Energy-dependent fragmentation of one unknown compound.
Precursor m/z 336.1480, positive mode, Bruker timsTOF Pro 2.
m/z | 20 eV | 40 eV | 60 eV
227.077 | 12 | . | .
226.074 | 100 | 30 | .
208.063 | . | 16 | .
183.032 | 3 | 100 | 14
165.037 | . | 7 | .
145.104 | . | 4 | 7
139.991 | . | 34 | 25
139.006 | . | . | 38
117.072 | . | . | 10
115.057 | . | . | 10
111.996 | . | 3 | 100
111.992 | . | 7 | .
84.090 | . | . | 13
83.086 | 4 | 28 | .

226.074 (C10H13ClN3O+) rules the low-energy spectrum, and 111.996 (C5H3ClN+) rules the high-energy one.
{"adduct": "[M+H]+", "fragments": "226.074 C10H13ClN3O+; 139.991 C6H3ClNO+; 139.006 C6H4ClN2+; 111.996 C5H3ClN+; 83.086 C6H11+", "formula": "C17H22ClN3O2", "name": "1-(5-chloropyridine-2-carbonyl)-4-cyclohexanecarbonylpiperazine", "smiles": "O=C(c1ccc(Cl)cn1)N1CCN(C(=O)C2CCCCC2)CC1"}
